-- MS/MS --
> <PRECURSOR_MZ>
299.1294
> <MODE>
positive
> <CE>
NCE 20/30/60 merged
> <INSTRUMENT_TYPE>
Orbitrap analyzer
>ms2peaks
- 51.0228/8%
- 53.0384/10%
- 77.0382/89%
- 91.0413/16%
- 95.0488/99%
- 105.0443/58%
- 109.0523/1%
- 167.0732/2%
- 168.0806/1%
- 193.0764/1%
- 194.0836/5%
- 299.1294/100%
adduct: [M]+
formula: C19H15N4+
name: Triphenyltetrazolium
smiles: c1ccc(-c2nn(-c3ccccc3)[n+](-c3ccccc3)n2)cc1
